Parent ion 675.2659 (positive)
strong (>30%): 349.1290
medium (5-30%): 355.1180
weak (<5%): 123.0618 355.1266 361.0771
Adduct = [2M+Na]+
Formula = C17H18N4O3
Instrument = Bruker timsTOF Pro 2
Collision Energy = 40 eV
Ccs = 232.4
